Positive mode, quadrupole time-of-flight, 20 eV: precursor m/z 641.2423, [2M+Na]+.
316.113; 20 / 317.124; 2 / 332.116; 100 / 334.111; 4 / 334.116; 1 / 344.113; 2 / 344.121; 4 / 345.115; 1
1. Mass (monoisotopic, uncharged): 309.1259
2. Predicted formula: C13H19N5O2S
